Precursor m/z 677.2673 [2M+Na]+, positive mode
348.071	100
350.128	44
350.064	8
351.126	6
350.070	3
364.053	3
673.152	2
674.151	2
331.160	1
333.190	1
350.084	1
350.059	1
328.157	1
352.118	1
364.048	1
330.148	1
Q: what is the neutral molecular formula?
C18H18FN3O2
MS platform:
Bruker timsTOF Pro 2
CE:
20 eV
Collision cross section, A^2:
253.3
